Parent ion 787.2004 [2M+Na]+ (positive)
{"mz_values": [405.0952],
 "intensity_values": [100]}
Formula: C17H14F4N4O2
Instrument: Bruker timsTOF Pro 2
Collision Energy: 40 eV
Ccs: 261.1
